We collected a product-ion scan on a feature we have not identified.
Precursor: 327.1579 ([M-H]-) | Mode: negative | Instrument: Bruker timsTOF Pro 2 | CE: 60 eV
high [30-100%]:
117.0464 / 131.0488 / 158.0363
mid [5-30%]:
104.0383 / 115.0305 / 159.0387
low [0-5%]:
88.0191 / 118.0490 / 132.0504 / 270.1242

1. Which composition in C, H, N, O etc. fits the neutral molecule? C16H20N6O2
2. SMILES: Cn1nnnc1-c1cccc(NC(=O)CN2CCCCCC2=O)c1
